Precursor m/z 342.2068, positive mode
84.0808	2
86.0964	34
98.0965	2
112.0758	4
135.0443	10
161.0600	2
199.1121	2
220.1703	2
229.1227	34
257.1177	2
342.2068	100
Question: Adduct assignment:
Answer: [M+H]+
Question: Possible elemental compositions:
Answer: C14H27N7OS (-0.8 ppm), C21H27NO3 (+1.3 ppm), C19H29F2NS (+1.9 ppm), C18H28FNO4 (-2.1 ppm), C11H25F2N7O3 (+2.4 ppm); 14 CHNOPSFCl formulas within 5 ppm
Question: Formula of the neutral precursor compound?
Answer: C21H27NO3
Question: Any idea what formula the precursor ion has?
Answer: C21H28NO3+
Question: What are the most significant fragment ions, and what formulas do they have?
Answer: 229.1227 C15H17O2+; 135.0443 C8H7O2+; 112.0758 C6H10NO+; 86.0964 C5H12N+
Question: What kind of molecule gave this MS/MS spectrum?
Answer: Organoheterocyclic compounds / Benzodioxoles
Question: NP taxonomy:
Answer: Alkaloids; Lysine alkaloids
Question: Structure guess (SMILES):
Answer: O=C(C=CCCCCC=Cc1ccc2c(c1)OCO2)N1CCCCC1
Question: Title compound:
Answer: Pipernonaline
Question: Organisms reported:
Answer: Piper longum, Piper retrofractum, Piper nigrum, Piper pedicellatum
Question: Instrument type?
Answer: Orbitrap ID-X
Question: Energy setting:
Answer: NCE 20
